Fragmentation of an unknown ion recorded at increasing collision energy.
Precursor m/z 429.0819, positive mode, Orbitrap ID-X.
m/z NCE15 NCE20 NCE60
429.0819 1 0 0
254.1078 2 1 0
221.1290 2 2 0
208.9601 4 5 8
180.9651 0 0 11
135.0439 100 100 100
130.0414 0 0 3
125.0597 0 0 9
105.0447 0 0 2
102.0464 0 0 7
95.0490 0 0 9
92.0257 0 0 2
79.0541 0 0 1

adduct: [M+H]+
fragments: 180.9651 C8H6Br+; 135.0439 C8H7O2+
formula: C21H21BrN2O3
smiles: COc1ccc(C(=O)N2CCN(C(=O)C=Cc3ccc(Br)cc3)CC2)cc1
